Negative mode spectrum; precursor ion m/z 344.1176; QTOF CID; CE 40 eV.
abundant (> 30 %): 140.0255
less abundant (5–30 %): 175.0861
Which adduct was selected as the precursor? [M-H]-. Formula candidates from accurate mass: C13H17F2N5O4 (0.0 ppm), C18H20ClN3O2 (+1.4 ppm), C24H15N3 (-5.0 ppm), C12H22ClF2N3O4 (-5.3 ppm); 64 CHNOPSFCl formulas within 10 ppm. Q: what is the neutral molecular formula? C18H20ClN3O2. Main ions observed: 175.0861 C10H11N2O-. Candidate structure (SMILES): Cc1ccc(NC(=O)CNC(=O)c2ccc(C(C)C)cn2)c(Cl)c1.
